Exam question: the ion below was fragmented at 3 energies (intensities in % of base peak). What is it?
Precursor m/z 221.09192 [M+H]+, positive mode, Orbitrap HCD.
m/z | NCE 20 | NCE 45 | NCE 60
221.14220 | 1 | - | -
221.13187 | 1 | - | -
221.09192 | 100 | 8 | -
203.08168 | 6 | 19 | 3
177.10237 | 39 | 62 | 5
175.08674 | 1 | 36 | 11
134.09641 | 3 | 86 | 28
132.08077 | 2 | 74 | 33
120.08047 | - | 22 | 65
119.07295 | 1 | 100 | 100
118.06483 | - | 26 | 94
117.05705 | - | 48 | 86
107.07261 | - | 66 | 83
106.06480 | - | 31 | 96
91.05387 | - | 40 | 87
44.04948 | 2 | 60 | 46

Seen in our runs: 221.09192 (C11H13N2O3+) tops the low-energy scan, 119.07295 (C8H9N+) tops the high-energy scan.
Q: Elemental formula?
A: C11H12N2O3
Q: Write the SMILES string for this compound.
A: Cc1cc(C(=O)O)ccc1N1CCNC1=O
